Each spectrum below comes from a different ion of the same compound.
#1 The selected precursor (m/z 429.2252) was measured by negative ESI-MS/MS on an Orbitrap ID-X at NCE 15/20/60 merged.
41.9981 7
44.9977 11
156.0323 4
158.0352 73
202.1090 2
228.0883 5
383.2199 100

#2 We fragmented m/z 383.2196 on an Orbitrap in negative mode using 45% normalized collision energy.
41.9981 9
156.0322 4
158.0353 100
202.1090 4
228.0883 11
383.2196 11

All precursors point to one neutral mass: 384.2270 from 429.2252 as [M+HCOO]-; 384.2269 from 383.2196 as [M-H]-.
1. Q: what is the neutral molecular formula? C20H28N6O2
2. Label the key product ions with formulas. from the [M+HCOO]- precursor, 383.2199 C20H27N6O2-, 228.0883 C11H10N5O-, 41.9981 CNO-
3. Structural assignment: CN(C)c1ncn(-c2cccc(NC(=O)N3CCC(C4CCOCC4)C3)c2)n1
